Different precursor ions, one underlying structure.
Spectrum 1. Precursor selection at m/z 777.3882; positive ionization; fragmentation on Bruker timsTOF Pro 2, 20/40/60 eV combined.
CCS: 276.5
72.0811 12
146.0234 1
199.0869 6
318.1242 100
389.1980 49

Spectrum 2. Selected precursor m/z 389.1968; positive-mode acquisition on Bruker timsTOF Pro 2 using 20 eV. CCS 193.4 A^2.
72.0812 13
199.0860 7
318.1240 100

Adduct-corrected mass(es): 388.1905 from 777.3882 as [2M+H]+, 388.1895 from 389.1968 as [M+H]+.
FORMULA	C23H24N4O2
FRAGMENTS	from the [M+H]+ precursor, 318.1240 C19H16N3O2+, 199.0860 C12H11N2O+, 72.0812 C4H10N+
SMILES	Cc1cc(C)n(-c2ccc(C(=O)Nc3ccccc3C(=O)N3CCCC3)cc2)n1
